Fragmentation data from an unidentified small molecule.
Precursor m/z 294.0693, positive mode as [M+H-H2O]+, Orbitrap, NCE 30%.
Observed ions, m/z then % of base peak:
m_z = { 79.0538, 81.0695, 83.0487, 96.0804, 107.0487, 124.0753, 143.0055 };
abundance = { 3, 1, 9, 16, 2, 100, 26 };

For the [M+H-H2O]+ case the neutral comes to 294.0693 + 17.0033 = 311.0726 Da.
31 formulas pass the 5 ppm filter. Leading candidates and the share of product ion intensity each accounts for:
C15H15ClFNO3 +0.4 ppm, 100%
C10H12F3N3O5 -1.0 ppm, 100%
C8H17N5O4S2 +1.3 ppm, 100%
The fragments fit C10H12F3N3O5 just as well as C15H15ClFNO3, but the true formula is C15H15ClFNO3 (+0.4 ppm, RDBE 8).
Explained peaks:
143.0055 C7H5ClF+, loss of C8H9NO2
124.0753 C7H10NO+, loss of C8H4ClFO
96.0804 C6H10N+, loss of C9H4ClFO2
83.0487 C5H7O+, loss of C10H7ClFNO
These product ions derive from CC(O)(CNC(=O)Cc1c(F)cccc1Cl)c1ccco1, molecular formula C15H15ClFNO3.
Stereochemistry: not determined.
